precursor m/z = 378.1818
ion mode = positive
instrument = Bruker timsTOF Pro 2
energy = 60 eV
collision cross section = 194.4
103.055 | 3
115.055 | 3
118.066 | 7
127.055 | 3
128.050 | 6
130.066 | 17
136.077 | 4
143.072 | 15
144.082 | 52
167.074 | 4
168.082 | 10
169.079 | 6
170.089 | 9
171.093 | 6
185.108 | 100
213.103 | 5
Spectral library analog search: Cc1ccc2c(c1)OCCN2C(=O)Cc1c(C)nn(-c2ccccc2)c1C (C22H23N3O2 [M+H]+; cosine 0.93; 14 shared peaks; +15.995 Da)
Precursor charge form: [M+H]+
Possible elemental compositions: C13H25FN7O3P (+1.2 ppm), C22H23N3O3 (+1.5 ppm), C15H31F3NO2PS (-5.3 ppm), C16H31ClF3NOS (-5.8 ppm), C14H24FN5O6 (+9.2 ppm); 75 CHNOPSFCl formulas within 10 ppm
Predicted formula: C22H23N3O3
Which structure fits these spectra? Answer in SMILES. COc1ccc2c(c1)N(C(=O)Cc1c(C)nn(-c3ccccc3)c1C)CCO2
